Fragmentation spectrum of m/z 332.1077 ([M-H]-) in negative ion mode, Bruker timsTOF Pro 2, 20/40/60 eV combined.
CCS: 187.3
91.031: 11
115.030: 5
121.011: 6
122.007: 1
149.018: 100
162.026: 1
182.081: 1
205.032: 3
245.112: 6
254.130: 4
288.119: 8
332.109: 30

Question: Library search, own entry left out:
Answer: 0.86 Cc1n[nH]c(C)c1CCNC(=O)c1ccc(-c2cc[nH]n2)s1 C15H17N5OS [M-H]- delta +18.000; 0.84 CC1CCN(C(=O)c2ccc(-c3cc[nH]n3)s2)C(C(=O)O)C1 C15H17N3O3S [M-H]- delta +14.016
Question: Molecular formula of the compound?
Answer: C16H19N3O3S
Question: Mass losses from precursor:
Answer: CO2 (carbon dioxide) to 288.119
Question: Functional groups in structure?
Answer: carboxylic acid; amide; thiophene; pyrazole
Question: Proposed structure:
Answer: O=C(NC(C(=O)O)C1CCCCC1)c1ccc(-c2cc[nH]n2)s1
